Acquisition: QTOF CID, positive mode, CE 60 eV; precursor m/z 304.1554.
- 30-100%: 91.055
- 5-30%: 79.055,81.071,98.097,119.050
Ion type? [M+H]+. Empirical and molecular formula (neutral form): C17H21NO4. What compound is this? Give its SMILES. COC(=O)C1(NC(=O)C2Cc3ccccc3O2)CCCCC1.
